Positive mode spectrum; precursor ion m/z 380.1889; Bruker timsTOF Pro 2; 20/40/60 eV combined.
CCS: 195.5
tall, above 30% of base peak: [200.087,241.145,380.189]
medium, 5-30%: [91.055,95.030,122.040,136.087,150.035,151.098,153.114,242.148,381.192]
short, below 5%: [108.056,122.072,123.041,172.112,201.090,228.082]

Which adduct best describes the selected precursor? [M+H]+
What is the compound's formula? C21H22FN5O
Proposed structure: O=C(Nc1ccc(F)cc1)C(c1ccccc1)N1CCC(c2nnc[nH]2)CC1
